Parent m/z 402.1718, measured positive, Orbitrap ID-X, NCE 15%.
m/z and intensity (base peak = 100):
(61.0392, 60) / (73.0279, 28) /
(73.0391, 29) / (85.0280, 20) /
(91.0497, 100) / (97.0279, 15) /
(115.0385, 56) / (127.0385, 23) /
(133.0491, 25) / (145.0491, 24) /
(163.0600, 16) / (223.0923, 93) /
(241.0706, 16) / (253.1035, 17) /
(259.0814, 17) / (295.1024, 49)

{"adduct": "[M+NH4]+", "formula": "C13H24N2O11", "groups": "alcohol, glycoside", "smiles": "C1OC(OCC2OC(OCN=[N+](C)[O-])C(O)C(O)C2O)C(O)C(O)C1O", "name": "Macrozamin"}
